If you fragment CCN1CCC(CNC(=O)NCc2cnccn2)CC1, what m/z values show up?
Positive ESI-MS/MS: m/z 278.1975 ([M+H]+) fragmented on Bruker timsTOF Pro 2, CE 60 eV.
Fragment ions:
ProductMz = 169.135,126.129,110.072,98.097,96.081,93.045,84.082,82.067
Relative = 200,409,106,229,77,999,141,158
ion = C9H17N2O+,C8H16N+,C5H8N3+,C6H12N+,C6H10N+,C5H5N2+,C5H10N+,C5H8N+
CCS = 165.7
